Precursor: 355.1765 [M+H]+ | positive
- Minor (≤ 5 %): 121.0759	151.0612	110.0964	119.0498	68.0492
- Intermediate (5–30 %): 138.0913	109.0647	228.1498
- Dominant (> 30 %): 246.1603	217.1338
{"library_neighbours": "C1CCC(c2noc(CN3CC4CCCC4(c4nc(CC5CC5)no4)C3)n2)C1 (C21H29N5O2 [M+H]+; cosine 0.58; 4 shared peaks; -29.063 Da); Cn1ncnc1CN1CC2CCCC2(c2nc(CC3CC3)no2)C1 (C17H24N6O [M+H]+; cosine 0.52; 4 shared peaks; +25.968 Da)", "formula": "C19H22N4O3", "fragments": "246.1603 C14H20N3O+, 217.1338 C13H17N2O+, 138.0913 C8H12NO+", "smiles": "Cc1oncc1C(=O)Nc1ccc(NC(=O)C2CC23CCNCC3)cc1", "instrument": "Orbitrap ID-X", "collision_energy": "NCE 30%"}
